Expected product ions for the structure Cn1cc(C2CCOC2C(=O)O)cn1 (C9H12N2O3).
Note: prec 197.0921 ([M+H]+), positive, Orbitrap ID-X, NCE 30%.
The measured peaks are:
| m/z | rel. int. | ion |
|---|---|---|
| 80.049 | 2 | C5H6N+ |
| 82.065 | 3 |  |
| 83.060 | 3 | C4H7N2+ |
| 94.065 | 5 | C6H8N+ |
| 95.060 | 55 | C5H7N2+ |
| 96.081 | 3 |  |
| 109.040 | 5 | C5H5N2O+ |
| 109.076 | 4 | C6H9N2+ |
| 111.055 | 6 | C5H7N2O+ |
| 121.076 | 42 | C7H9N2+ |
| 123.055 | 57 | C6H7N2O+ |
| 123.092 | 31 | C7H11N2+ |
| 125.071 | 3 | C6H9N2O+ |
| 133.076 | 11 | C8H9N2+ |
| 135.092 | 2 | C8H11N2+ |
| 151.087 | 100 | C8H11N2O+ |
| 167.082 | 5 | C8H11N2O2+ |
| 169.097 | 13 | C8H13N2O2+ |
| 197.092 | 48 | C9H13N2O3+ |
